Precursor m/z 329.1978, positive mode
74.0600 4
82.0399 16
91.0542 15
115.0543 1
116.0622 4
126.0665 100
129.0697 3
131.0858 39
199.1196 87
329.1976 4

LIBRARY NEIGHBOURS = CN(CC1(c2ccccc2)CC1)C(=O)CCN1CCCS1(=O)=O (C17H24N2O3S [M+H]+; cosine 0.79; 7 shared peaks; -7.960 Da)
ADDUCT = [M+H]+
NEUTRAL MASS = 328.1899
FORMULA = C18H24N4O2
FRAGMENTS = 199.1196 C8H15N4O2+; 131.0858 C10H11+; 126.0665 C5H8N3O+; 116.0622 C9H8+; 91.0542 C7H7+; 82.0399 C3H4N3+; 74.0600 C3H8NO+
DIAGNOSTIC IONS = 91.0542 = benzyl/tropylium
GROUPS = alcohol; tertiary amine; benzene ring
SMILES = OCCN(Cc1nnc2n1CCOC2)C1CCCc2ccccc21
INSTRUMENT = Bruker timsTOF Pro 2
COLLISION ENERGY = stepped 20/40/60 eV
CCS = 175.8
